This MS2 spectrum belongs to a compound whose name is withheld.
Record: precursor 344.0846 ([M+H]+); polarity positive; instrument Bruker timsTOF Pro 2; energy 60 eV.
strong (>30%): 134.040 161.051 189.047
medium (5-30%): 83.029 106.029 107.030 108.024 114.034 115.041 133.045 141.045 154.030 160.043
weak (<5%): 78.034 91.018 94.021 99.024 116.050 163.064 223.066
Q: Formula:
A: C17H11F2N3O3
Q: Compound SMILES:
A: O=C(O)c1ccc(F)c(NC(=O)c2ccc(-n3cccn3)c(F)c2)c1
